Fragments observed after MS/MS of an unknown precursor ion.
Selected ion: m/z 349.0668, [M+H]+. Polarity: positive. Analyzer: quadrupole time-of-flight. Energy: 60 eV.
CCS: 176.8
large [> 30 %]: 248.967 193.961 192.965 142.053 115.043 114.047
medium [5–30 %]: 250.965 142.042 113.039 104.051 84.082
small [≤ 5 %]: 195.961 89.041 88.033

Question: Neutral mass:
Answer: 348.0586
Question: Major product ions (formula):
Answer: 248.967 C10H6BrN2O+, 142.053 C9H6N2+, 84.082 C5H10N+
Question: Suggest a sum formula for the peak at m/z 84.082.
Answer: C5H10N+
Question: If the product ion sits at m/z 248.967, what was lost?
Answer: C5H12N2
Question: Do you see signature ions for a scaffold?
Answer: 84.082 = tetrahydropyridinium (piperidine type)
Question: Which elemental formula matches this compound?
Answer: C15H17BrN4O
Question: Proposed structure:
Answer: C1CCC(N)CN1C(=O)c1[nH]nc(-c2ccccc2)c1Br
